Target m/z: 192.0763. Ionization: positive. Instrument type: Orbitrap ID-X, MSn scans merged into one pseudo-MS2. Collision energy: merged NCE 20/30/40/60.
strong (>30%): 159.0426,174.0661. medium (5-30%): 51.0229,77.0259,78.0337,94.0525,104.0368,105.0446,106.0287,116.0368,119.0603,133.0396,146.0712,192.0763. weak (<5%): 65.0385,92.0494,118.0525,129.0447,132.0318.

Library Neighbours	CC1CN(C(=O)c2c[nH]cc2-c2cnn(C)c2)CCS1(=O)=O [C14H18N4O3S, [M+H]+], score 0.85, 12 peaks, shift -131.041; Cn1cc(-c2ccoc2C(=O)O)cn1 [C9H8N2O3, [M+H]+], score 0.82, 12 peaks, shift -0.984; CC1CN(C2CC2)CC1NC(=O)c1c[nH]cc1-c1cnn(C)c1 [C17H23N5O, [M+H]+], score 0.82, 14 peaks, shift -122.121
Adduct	[M+H]+
Neutral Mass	191.0695
Formula	C9H9N3O2
Fragments	174.0661 C9H8N3O+; 159.0426 C8H5N3O+; 146.0712 C8H8N3+; 116.0368 C7H4N2+; 78.0337 C5H4N+; 77.0259 C5H3N+; 51.0229 C4H3+
Neutral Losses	H2O (water) to 174.0661, CH2O2 (formic acid (or H2O + CO)) to 146.0712
Groups	carboxylic acid, pyrazole
Smiles	O=C(O)c1c[nH]cc1-c1cnn(C)c1
Name	4-(1-methyl-1H-pyrazol-4-yl)-1H-pyrrole-3-carboxylic acid
